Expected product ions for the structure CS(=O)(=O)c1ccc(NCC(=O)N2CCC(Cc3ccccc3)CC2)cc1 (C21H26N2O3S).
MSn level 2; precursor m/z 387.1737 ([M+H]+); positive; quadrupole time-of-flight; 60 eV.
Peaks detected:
{184.0436, 100%}(C8H10NO2S+) {105.0584, 99%}(C7H7N+) {176.1442, 26%}(C12H18N+) {91.0553, 14%}(C7H7+) {104.0504, 12%}(C7H6N+) {121.0532, 7%}(C7H7NO+)
{117.0710, 6%}(C9H9+) {131.0864, 4%}(C10H11+) {76.0316, 2%}(C6H4+) {93.0577, 2%}(C6H7N+)
Collision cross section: 202.7
